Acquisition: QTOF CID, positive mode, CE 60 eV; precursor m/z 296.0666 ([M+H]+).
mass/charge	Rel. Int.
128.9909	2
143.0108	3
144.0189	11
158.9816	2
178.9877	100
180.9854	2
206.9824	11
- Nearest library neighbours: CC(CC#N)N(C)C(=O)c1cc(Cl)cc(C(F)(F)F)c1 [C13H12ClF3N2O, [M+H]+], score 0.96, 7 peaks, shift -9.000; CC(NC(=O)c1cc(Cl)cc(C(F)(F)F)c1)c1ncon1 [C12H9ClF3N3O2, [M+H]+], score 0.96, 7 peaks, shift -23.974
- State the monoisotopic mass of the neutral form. 295.0587
- Which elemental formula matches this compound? C12H13ClF3NO2
- From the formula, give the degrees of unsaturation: 5
- Report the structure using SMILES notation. FC(F)(F)c1cc(Cl)cc(C(=O)NC(C)CCO)c1
- Name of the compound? 3-chloro-N-[(2R)-4-hydroxybutan-2-yl]-5-(trifluoromethyl)benzamide
